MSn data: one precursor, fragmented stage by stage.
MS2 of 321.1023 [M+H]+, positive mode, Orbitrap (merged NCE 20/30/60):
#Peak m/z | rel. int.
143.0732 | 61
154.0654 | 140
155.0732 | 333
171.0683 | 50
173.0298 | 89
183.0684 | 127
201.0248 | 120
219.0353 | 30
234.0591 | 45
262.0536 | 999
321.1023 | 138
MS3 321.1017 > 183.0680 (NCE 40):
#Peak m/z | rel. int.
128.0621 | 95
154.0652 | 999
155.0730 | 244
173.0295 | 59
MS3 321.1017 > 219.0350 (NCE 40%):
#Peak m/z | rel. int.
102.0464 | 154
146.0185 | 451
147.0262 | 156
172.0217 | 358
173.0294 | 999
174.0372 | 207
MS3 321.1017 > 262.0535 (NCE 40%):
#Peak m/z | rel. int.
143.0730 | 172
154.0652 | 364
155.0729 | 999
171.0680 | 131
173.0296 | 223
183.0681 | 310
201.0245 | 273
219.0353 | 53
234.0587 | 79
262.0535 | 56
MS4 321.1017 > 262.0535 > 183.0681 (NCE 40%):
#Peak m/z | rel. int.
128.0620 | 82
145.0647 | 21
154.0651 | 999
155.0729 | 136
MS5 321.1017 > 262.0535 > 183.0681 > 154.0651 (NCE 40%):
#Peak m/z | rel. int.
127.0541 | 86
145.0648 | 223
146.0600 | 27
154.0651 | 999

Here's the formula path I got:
C14H17N4O3S+ -(C2H8N3O2S)-> C12H9NO+
C14H17N4O3S+ -(C3H8N3O)-> C11H9NO2S+
C14H17N4O3S+ -(CH5N3)-> C13H12NO3S+ -(CH3O2S)-> C12H9NO+ -(CHO)-> C11H8N+
Which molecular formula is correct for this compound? C14H16N4O3S. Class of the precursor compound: Organoheterocyclic compounds > Pyrroles > Substituted pyrroles. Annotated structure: Cc1cc(-n2cccc2)c(S(C)(=O)=O)cc1C(=O)N=C(N)N. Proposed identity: Eniporide.
